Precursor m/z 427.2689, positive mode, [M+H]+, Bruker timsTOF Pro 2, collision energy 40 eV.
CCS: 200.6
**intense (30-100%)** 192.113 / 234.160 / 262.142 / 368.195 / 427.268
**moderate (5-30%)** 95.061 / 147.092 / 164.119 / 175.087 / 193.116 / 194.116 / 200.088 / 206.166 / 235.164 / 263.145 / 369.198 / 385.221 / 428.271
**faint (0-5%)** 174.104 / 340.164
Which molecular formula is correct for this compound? C22H33F3N4O. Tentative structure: CC(C)N1CCC(C(=O)N2CCC(C(F)(F)F)C3(CCC3)C2)C(c2cnn(C)c2)C1.
